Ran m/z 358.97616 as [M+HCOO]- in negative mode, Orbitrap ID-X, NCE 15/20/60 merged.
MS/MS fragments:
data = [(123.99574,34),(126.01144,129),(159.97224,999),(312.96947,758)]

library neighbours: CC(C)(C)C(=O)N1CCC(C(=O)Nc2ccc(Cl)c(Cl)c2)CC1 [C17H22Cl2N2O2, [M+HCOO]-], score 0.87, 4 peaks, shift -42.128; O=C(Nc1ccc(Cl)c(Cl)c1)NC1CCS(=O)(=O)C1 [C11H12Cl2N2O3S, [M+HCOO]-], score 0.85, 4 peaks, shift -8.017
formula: C13H9Cl3N2O
neutral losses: CH2O2 (formic acid from the adduct) to 312.96947
rdbe: 9
smiles: O=C(Nc1ccc(Cl)cc1)Nc1ccc(Cl)c(Cl)c1
name: Triclocarban
